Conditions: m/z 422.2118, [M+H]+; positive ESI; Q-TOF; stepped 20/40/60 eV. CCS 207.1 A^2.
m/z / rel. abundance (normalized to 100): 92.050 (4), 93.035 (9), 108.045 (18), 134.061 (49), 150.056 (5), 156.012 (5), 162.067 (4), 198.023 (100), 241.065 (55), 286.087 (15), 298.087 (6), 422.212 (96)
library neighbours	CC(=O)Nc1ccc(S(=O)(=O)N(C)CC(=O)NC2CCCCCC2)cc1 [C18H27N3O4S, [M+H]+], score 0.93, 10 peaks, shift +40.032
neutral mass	421.2035
candidate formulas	C21H31N3O4S (+2.4 ppm), C24H27F4NO (+3.9 ppm), C22H32FN3S2 (+5.6 ppm); 102 CHNOPSFCl formulas within 10 ppm
formula	C21H31N3O4S
fragments	198.023 C8H8NO3S+; 156.012 C6H6NO2S+; 134.061 C8H8NO+; 93.035 C6H5O+; 92.050 C6H6N+
groups	amide; sulfonamide; benzene ring; piperidine
smiles	CC(=O)Nc1ccc(S(=O)(=O)N(C)CC(=O)N2CCC(C)C3CCCCC32)cc1
name	N-(4-{methyl[2-(4-methyl-decahydroquinolin-1-yl)-2-oxoethyl]sulfamoyl}phenyl)acetamide
